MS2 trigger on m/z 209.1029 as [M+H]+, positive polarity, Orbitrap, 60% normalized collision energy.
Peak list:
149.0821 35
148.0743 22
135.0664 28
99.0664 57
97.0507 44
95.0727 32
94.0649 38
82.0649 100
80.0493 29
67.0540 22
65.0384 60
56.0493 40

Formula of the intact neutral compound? C9H12N4O2
Structure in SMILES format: OC(=O)C1=C(C)N(C)c2ncnn2C1C
Name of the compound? 4,5,7-trimethyl-4H,7H-[1,2,4]triazolo[1,5-a]pyrimidine-6-carboxylic acid
